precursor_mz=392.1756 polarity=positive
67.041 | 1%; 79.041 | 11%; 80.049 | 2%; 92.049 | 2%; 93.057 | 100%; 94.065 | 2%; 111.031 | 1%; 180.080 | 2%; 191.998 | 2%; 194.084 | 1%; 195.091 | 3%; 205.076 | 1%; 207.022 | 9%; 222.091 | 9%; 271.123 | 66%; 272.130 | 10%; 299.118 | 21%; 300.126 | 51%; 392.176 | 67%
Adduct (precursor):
[M+H]+
Formula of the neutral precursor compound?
C26H21N3O
What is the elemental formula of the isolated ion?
C26H22N3O+
Loss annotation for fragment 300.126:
C6H6N
Is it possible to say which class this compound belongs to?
Organoheterocyclic compounds / Indoles and derivatives
Identify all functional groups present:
lactam; benzene ring; pyridine
Compound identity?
Linopirdine
Predicted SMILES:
O=C1N(c2ccccc2)c2ccccc2C1(Cc1ccncc1)Cc1ccncc1
Instrument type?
Orbitrap ID-X
CE:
NCE 20/30/45/60 merged
